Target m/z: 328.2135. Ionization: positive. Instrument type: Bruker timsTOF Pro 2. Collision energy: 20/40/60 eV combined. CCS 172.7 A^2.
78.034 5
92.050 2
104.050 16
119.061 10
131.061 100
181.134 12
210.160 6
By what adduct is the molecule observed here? [M+H]+. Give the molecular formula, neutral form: C18H25N5O. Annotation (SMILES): CN1CCCC2(CCN(C(=O)NCc3cnn4ccccc34)C2)C1.
